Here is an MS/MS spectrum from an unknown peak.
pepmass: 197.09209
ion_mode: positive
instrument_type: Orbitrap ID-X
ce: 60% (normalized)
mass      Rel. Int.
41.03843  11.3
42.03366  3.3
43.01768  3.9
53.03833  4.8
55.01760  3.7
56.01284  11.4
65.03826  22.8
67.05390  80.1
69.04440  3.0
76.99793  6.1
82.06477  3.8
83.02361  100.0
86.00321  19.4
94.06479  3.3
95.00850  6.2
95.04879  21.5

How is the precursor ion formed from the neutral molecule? [M+H]+
Which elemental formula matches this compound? C9H12N2O3
Best-matching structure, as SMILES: Cc1noc(C2C(C(=O)O)C2(C)C)n1
